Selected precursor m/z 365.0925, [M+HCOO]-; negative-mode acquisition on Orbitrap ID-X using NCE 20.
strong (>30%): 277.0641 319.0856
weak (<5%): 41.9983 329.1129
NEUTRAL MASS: 320.0943
CANDIDATE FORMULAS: C14H16N4O3S (0.0 ppm), C14H13F5N2O (-1.6 ppm), C10H20F3N2O2PS (+2.4 ppm), C8H19Cl2FN6O2 (+3.9 ppm), C11H22F2O4S2 (+4.8 ppm); 37 CHNOPSFCl formulas within 5 ppm
FORMULA: C14H16N4O3S
DIAGNOSTIC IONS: 41.9983 = cyanate
SMILES: S(C)(=O)(=O)c1cc(C(=O)N=C(N)N)c(C)cc1-n1cccc1
NAME: Eniporide
